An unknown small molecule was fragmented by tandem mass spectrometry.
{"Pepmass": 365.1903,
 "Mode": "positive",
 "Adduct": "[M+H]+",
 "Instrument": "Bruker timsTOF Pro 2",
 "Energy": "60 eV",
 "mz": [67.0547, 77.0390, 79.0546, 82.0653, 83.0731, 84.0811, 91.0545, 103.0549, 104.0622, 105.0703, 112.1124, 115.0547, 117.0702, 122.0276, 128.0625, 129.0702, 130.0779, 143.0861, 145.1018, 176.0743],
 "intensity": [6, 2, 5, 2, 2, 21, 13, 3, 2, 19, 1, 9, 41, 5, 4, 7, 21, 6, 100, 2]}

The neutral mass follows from [M+H]+ as 365.1903 - 1.0073 = 364.1830 Da.
Of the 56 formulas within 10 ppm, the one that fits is C19H28N2O3S (+2.6 ppm, RDBE 7).
Assigned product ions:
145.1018 C11H13+, loss of C8H16N2O3S
143.0861 C11H11+, loss of C8H18N2O3S
130.0779 C10H10+, loss of C9H19N2O3S
129.0702 C10H9+, loss of C9H20N2O3S
117.0702 C9H9+, loss of C10H20N2O3S
115.0547 C9H7+, loss of C10H22N2O3S
105.0703 C8H9+, loss of C11H20N2O3S
91.0545 C7H7+, loss of C12H22N2O3S; benzyl/tropylium
84.0811 C5H10N+, loss of C14H19NO3S; tetrahydropyridinium (piperidine type)
Substructures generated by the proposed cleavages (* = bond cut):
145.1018 *Cc1ccc2c(c1)CCCC2
143.0861 *Cc1ccc2c(c1)CCCC2
130.0779 *c1ccc2c(c1)CCCC2
129.0702 *c1ccc2c(c1)CCCC2
Annotation: CCS(=O)(=O)N1CCC(NC(=O)Cc2ccc3c(c2)CCCC3)CC1, C19H28N2O3S
